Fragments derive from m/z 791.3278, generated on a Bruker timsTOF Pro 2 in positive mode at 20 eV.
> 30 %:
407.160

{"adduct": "[2M+Na]+", "formula": "C21H24N2O5"}
